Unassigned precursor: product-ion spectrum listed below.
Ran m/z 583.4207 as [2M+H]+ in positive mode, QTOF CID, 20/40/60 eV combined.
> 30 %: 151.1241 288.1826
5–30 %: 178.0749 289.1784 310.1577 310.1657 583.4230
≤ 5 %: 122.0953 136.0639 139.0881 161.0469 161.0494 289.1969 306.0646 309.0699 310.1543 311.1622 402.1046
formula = C15H25N5O
smiles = CCc1nn(C)c(CC)c1CNc1nnc(C(C)(C)C)o1
